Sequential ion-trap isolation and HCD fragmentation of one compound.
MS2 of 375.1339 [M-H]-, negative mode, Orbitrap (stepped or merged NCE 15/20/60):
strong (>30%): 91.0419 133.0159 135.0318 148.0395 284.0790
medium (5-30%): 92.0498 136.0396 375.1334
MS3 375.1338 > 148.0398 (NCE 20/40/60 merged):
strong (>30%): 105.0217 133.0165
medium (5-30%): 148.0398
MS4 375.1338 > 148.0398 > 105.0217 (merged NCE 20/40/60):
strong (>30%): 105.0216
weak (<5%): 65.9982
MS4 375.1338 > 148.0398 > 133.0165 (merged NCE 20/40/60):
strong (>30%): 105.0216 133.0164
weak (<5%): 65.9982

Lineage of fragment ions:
C22H19N2O4- -(C14H13NO2)-> C8H6NO2- -(C2H3O)-> C6H3NO-
C22H19N2O4- -(C14H13NO2)-> C8H6NO2- -(CH3)-> C7H3NO2-
{"formula": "C22H20N2O4", "smiles": "c1(COc2c(C=NNc3ccccc3C(=O)O)cccc2OC)ccccc1"}
